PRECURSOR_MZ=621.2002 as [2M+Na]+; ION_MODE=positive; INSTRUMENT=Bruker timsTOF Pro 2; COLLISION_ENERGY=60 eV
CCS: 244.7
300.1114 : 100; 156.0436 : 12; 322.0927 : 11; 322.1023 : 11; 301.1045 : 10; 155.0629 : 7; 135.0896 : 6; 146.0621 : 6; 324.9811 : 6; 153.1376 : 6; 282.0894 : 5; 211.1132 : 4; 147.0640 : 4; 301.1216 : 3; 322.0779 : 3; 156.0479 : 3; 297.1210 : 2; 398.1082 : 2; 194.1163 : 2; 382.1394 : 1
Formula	C19H13N3O
Fragments	322.0927 C19H13N3NaO+, 156.0436 C10H6NO+
Smiles	O=C(Nc1cccc2ncccc12)c1cccc2cccnc12
Name	N-(quinolin-5-yl)quinoline-8-carboxamide
